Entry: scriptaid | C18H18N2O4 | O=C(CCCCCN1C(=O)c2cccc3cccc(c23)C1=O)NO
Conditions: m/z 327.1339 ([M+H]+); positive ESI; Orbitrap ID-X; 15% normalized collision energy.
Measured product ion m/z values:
Major [30-100%]: 294.1121. Moderate [5-30%]: 96.0806,198.0546,266.1171,276.1015,327.1334.
